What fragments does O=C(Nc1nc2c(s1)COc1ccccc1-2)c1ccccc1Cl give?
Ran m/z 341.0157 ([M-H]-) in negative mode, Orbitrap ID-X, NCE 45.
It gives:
|m/z|Intensität|
|-----|-----|
|57.975|0.11|
|118.029|0.18|
|144.045|0.11|
|154.990|0.04|
|179.001|1.00|
|201.012|0.05|
|202.020|0.12|
|341.014|0.12|
